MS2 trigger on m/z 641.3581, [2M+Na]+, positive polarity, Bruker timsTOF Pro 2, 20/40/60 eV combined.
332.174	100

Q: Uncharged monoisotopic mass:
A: 309.1841
Q: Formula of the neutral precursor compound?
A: C19H23N3O
Q: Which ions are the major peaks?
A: 332.174 C19H23N3NaO+
